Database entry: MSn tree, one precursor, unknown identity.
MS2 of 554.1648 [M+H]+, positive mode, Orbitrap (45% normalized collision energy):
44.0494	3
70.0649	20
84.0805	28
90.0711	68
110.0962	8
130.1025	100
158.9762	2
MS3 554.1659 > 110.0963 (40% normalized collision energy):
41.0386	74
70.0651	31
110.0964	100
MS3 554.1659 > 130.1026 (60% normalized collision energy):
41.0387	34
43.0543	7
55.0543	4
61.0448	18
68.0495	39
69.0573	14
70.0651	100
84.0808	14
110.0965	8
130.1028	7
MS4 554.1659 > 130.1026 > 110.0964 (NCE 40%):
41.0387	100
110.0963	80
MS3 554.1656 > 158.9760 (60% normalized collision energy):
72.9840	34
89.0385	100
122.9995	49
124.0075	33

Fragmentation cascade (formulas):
C31H31Cl2FNO3+ -(C24H19Cl2FO3)-> C7H12N+
C31H31Cl2FNO3+ -(C24H18Cl2O3)-> C7H13FN+ -(FH)-> C7H12N+
1. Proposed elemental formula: C31H30Cl2FNO3
2. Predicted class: Linear diarylheptanoids
3. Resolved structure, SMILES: O=C(O)c1ccc2c(c1)CCCC(c1ccc(Cl)cc1Cl)=C2c1ccc(OC2CCN(CCCF)C2)cc1
4. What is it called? Amcenestrant
